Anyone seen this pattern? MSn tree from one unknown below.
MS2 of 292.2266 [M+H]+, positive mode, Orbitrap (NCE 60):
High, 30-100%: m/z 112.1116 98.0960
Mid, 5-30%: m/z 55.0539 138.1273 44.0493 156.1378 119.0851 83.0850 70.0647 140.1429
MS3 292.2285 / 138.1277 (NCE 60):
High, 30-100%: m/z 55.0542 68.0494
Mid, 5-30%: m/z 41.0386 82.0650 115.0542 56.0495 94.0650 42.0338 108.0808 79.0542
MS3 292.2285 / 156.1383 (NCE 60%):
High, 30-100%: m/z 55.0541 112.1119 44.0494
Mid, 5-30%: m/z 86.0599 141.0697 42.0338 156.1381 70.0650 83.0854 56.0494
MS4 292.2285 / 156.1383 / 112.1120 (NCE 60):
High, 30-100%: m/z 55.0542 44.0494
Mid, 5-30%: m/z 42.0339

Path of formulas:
C18H30NO2+, minus C9H14O2 gives C9H16N+
C18H30NO2+, minus C9H12O gives C9H18NO+, minus C2H4O gives C7H14N+
1. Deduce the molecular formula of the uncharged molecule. C18H29NO2
2. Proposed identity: 3-(2-Methyl-1-piperidyl)-1-(2,3,5-trimethylphenoxy)-2-propanol
3. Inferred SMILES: CC1CCCCN1CC(O)COc1cc(C)cc(C)c1C
